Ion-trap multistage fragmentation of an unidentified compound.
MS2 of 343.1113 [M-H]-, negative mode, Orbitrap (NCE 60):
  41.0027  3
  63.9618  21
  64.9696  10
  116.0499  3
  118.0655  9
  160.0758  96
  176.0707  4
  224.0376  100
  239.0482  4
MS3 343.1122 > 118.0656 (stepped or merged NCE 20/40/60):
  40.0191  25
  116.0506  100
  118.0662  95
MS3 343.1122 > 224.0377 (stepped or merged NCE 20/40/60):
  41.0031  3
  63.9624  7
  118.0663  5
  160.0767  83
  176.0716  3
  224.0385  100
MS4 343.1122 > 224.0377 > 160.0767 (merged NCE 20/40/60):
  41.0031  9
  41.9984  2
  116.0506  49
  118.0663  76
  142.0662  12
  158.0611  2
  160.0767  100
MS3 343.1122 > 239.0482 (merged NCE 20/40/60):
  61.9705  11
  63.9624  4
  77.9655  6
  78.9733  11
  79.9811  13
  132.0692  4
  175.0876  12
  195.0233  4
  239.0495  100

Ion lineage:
C18H19N2O3S- -(C10H11NO3S)-> C8H8N-
C18H19N2O3S- -(C8H9N)-> C10H10NO3S- -(O2S)-> C10H10NO-
C18H19N2O3S- -(C8H8)-> C10H11N2O3S-
formula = C18H20N2O3S
smiles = C(C)(=O)N1CCc2cc(S(=O)(=O)NC(C)c3ccccc3)ccc21
